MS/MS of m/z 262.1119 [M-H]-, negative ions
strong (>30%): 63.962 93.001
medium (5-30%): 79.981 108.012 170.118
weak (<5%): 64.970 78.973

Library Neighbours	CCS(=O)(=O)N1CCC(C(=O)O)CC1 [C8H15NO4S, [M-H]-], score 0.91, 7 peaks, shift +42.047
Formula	C11H21NO4S
Fragments	170.118 C9H16NO2-, 108.012 C2H6NO2S-, 93.001 C2H5O2S-, 79.981 H2NO2S-, 64.970 HO2S-, 63.962 O2S-
Groups	carboxylic acid, sulfonamide
Smiles	CCS(=O)(=O)NC(CC1CCCCC1)C(=O)O
Instrument	Orbitrap ID-X
Collision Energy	NCE 60
